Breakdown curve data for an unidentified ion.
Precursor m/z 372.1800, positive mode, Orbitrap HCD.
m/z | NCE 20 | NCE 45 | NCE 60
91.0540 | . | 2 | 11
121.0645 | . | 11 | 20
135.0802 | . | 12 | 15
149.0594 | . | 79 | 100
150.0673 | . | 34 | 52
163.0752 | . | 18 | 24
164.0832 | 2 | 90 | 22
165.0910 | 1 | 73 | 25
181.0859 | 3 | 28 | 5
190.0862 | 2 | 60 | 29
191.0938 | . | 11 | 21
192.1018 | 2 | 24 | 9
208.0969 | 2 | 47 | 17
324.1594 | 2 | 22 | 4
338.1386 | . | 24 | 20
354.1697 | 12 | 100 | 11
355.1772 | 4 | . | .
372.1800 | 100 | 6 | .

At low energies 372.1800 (C21H26NO5+) dominates the spectrum; 149.0594 (C9H9O2+) does so at high energies.
adduct	[M+H]+
fragments	354.1697 C21H24NO4+; 338.1386 C20H20NO4+; 324.1594 C20H22NO3+; 208.0969 C11H14NO3+; 192.1018 C11H14NO2+; 191.0938 C11H13NO2+; 190.0862 C11H12NO2+; 165.0910 C10H13O2+
formula	C21H25NO5
smiles	COc1cc2c(cc1OC)C1Cc3ccc(OC)c(OC)c3C[N+]1([O-])CC2
name	Corynoxidine
